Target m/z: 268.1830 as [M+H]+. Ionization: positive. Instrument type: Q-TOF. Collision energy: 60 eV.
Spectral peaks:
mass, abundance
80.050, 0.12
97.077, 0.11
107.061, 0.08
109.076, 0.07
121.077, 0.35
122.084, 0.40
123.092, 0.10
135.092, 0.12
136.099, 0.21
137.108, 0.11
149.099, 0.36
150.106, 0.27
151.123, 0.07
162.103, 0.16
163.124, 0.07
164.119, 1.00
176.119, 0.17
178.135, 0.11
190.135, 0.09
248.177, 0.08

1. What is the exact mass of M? 267.1747
2. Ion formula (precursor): C14H23FN3O+
3. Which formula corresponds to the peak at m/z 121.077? C7H9N2+
4. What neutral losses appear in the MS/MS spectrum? FH (hydrogen fluoride) to 248.177
5. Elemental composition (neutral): C14H22FN3O
6. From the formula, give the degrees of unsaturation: 5
7. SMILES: CCc1cc(N2CCOC(CCF)C2)nc(CC)n1
8. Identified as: 4-(2,6-diethylpyrimidin-4-yl)-2-(2-fluoroethyl)morpholine
